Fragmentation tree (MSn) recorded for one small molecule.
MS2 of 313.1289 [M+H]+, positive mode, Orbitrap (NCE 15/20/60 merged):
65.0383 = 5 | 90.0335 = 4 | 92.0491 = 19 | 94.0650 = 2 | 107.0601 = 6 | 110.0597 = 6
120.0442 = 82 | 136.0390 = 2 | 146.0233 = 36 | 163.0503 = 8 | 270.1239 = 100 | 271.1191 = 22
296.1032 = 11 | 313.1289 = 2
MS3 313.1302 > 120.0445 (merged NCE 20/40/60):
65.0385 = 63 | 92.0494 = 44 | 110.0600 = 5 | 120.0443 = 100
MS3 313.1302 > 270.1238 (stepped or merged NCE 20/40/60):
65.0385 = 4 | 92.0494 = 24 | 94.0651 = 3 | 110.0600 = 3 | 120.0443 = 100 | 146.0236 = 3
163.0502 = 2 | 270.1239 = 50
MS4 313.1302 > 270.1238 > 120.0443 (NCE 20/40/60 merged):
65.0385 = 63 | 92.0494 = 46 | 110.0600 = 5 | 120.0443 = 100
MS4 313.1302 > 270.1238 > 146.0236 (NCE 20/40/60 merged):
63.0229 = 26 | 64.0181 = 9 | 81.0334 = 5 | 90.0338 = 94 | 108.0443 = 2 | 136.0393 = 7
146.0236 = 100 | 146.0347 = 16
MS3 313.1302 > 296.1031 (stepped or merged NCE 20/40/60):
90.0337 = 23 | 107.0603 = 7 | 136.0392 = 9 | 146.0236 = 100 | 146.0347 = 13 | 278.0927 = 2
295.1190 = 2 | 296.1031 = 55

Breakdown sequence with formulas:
C16H17N4O3+ -(C9H11N3O2)-> C7H6NO+
C16H17N4O3+ -(CHNO)-> C15H16N3O2+ -(C8H10N2O)-> C7H6NO+
C16H17N4O3+ -(CHNO)-> C15H16N3O2+ -(C7H12N2)-> C8H4NO2+
C16H17N4O3+ -(H3N)-> C16H14N3O3+
Formula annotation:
C16H16N4O3
Proposed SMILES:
CC(=O)Nc1ccc(NC(=O)c2ccc(NC(N)=O)cc2)cc1
